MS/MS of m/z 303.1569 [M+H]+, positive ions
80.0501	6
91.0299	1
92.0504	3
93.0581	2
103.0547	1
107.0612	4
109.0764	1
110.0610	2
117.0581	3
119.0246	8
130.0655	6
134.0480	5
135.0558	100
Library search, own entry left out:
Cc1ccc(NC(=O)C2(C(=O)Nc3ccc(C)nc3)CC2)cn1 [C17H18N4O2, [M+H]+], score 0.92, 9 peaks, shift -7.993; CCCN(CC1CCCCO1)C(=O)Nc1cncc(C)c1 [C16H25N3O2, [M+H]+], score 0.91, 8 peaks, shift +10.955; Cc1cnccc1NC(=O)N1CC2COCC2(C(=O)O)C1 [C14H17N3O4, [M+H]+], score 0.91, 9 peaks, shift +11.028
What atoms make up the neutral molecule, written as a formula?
C14H18N6O2
Fragment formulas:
135.0558 C7H7N2O+, 134.0480 C5H4N5+, 119.0246 C6H3N2O+, 107.0612 C6H7N2+, 80.0501 C5H6N+
Resolved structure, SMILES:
COC1CN(C(=O)Nc2ccnc(C)c2)CC1c1c[nH]nn1
What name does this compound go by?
rac-(3R,4R)-3-methoxy-N-(2-methylpyridin-4-yl)-4-(1H-1,2,3-triazol-4-yl)pyrrolidine-1-carboxamide
Which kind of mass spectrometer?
Bruker timsTOF Pro 2
Energy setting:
60 eV
Collision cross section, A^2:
179.2
